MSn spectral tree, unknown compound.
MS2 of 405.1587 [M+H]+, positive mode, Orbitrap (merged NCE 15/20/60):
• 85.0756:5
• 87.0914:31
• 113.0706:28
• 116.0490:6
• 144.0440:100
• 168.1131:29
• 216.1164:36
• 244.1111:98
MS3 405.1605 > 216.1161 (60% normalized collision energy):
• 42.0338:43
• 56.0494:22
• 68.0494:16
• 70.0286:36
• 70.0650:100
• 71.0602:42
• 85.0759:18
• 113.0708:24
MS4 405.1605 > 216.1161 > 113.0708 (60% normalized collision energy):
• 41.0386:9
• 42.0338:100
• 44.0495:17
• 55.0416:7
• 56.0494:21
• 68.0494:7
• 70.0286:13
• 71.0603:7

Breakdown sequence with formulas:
C19H25N4O4S+ -(C10H7NO3)-> C9H18N3OS+ -(C4H9NS)-> C5H9N2O+
{"formula": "C19H24N4O4S", "smiles": "CSCCC(NC(=O)N1CCN(C(=O)c2c[nH]c3ccccc23)CC1)C(=O)O"}
